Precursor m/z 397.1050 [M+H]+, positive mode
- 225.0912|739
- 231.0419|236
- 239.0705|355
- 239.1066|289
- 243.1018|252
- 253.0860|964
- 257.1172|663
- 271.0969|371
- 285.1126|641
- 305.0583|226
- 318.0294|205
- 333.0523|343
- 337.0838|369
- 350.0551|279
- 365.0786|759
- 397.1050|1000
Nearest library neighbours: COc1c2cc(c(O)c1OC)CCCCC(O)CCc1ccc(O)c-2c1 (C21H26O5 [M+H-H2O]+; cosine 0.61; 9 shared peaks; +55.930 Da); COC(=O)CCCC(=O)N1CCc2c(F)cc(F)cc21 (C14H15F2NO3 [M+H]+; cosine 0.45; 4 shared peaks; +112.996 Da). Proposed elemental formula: C18H21O8P. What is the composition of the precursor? C18H22O8P+. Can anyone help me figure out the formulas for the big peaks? 365.0786 C17H18O7P+; 257.1172 C16H17O3+; 253.0860 C16H13O3+. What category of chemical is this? Stilbenes. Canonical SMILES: COc1ccc(C=Cc2cc(OC)c(OC)c(OC)c2)cc1OP(=O)(O)O. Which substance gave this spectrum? Fosbretabulin. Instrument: Orbitrap ID-X. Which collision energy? 20% (normalized).
